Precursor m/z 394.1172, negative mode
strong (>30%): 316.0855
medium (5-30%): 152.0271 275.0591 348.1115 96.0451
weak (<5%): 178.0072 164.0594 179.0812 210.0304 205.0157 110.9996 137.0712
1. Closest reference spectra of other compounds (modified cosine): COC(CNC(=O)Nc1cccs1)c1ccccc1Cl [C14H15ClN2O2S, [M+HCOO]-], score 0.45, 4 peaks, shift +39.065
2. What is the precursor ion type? [M+HCOO]-
3. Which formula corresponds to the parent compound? C17H20ClN3O3
4. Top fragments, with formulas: 348.1115 C17H19ClN3O3-, 316.0855 C16H15ClN3O2-, 275.0591 C14H12ClN2O2-, 179.0812 C9H11N2O2-, 178.0072 C9H5ClNO-, 152.0271 C8H7ClN-, 96.0451 C5H6NO-
5. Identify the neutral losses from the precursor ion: CH2O2 (formic acid from the adduct) to 348.1115
6. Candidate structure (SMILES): COCC(NC(=O)Nc1c(C)noc1C1CC1)c1ccc(Cl)cc1
7. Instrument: Bruker timsTOF Pro 2
8. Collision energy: 20 eV
9. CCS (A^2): 207.0
